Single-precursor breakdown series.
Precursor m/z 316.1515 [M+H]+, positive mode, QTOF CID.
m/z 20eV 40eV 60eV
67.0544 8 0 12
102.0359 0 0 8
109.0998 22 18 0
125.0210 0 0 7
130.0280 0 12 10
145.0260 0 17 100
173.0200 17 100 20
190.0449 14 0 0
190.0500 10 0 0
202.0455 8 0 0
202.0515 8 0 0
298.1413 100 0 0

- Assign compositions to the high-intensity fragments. 190.0449 C11H6F2N+; 145.0260 C7H4F3+; 130.0280 C8H4NO+; 109.0998 C8H13+; 67.0544 C5H7+
- Elemental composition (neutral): C16H20F3NO2
- Assigned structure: O=C(NCC1(O)CCCCCC1)c1ccccc1C(F)(F)F
- Proper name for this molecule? N-[(1-hydroxycycloheptyl)methyl]-2-(trifluoromethyl)benzamide
